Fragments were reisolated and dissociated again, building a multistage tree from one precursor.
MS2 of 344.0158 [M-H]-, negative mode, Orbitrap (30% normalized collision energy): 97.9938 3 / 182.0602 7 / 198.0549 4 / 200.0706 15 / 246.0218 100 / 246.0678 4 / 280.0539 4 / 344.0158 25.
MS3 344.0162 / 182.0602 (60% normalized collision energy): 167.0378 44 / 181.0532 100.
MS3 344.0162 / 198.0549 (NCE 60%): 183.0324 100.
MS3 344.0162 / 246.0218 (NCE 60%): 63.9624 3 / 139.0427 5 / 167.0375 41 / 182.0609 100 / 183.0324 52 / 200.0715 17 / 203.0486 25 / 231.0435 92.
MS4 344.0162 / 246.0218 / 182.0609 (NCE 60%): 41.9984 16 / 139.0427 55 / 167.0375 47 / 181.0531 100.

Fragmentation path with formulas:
C15H10N3O3S2-, minus C3H2N2O2S2 gives C12H8NO-
C15H10N3O3S2-, minus C3H2N2S gives C12H8NO3S-, minus O2S gives C12H8NO-
What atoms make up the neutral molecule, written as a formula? C15H11N3O3S2. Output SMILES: CN1C(=O)c2cccc3c(S(=O)(=O)Nc4nccs4)ccc1c23.
